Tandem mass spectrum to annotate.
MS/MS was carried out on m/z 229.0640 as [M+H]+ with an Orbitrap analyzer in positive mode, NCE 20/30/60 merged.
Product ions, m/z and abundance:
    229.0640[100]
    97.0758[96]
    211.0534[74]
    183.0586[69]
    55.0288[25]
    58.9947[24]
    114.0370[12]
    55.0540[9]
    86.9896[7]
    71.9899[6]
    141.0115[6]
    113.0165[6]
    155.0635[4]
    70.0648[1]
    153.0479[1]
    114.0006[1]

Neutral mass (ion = [M+H]+): 229.0640 - 1.0073 = 228.0567 Da.
Candidates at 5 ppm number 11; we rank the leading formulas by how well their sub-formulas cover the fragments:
C9H12N2O3S -0.6 ppm, 100%
C7H14F2N2S2 +0.3 ppm, 51%
C6H10F2N2O5 +4.1 ppm, 38%
C9H10ClFN4 -4.7 ppm, 38%
The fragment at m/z 211.0534 argues against C7H14F2N2S2, since only C9H12N2O3S gives a fit, namely C9H11N2O2S+.
The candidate C9H12N2O3S wins on explained fragment intensity; error -0.6 ppm, RDBE 5.
Interpreting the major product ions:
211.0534 C9H11N2O2S+, loss of water (H2O)
183.0586 C8H11N2OS+, loss of formic acid (or H2O + CO) (CH2O2)
97.0758 C5H9N2+, loss of C4H4O3S
58.9947 C2H3S+, loss of C7H10N2O3
55.0288 C2H3N2+, loss of C7H10O3S
Which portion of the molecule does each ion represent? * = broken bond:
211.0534 *C(=O)CC1SC(N2CCCC2)=NC1=O
183.0586 *CC1SC(N2CCCC2)=NC1=O
97.0758 *N=C(*)N1CCCC1
These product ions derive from O=C(O)CC1SC(N2CCCC2)=NC1=O, molecular formula C9H12N2O3S.
